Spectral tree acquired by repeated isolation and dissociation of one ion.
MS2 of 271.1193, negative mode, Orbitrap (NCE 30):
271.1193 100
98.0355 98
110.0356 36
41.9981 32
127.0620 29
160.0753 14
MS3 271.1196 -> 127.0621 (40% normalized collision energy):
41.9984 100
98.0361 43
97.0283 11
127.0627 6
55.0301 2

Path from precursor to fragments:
C14H15N4O2- -(C10H8O)-> C4H7N4O-
Q: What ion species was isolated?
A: [M-H]-
Q: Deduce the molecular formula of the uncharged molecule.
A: C14H16N4O2
Q: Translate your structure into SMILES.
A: O=C(NCCc1n[nH]c(=O)[nH]1)C1CC1c1ccccc1
